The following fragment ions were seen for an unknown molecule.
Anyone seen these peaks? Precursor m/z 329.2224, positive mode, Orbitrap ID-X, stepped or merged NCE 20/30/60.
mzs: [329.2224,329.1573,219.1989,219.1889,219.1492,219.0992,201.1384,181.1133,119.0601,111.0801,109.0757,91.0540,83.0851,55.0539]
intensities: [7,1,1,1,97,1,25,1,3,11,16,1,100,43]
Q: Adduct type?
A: [M+H]+
Q: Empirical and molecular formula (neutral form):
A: C20H28N2O2
Q: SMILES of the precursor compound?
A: O=C(Nc1ccccc1NC(=O)C1CCCCC1)C1CCCCC1
